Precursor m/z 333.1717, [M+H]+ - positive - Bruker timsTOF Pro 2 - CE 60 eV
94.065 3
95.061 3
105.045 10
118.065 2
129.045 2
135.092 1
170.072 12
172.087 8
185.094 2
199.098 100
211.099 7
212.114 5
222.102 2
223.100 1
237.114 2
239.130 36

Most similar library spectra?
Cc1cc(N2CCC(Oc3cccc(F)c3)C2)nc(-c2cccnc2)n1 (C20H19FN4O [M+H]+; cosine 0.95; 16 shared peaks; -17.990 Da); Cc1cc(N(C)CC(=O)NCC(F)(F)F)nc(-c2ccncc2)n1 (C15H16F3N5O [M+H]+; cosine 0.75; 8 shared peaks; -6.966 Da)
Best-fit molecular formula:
C20H20N4O
Structure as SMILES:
C1CC(Oc2ccccc2)CN1c1cc(C)nc(-c2cccnc2)n1
